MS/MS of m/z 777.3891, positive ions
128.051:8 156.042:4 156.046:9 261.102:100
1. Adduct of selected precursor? [2M+H]+
2. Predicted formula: C23H24N4O2
3. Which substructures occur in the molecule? amide, tertiary amine, benzene ring, pyridine, piperazine
4. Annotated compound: N-{4-[(4-acetylpiperazin-1-yl)methyl]phenyl}isoquinoline-1-carboxamide
5. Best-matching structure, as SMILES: CC(=O)N1CCN(Cc2ccc(NC(=O)c3nccc4ccccc34)cc2)CC1
6. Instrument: Bruker timsTOF Pro 2
7. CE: 60 eV
8. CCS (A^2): 280.9
